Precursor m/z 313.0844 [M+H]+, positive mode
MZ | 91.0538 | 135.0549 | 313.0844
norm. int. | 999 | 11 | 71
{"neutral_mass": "312.0778", "formula": "C16H13ClN4O", "smiles": "O=C(NCc1ccccc1)c1ncn(-c2ccc(Cl)cc2)n1", "instrument": "Orbitrap ID-X", "collision_energy": "20% (normalized)"}
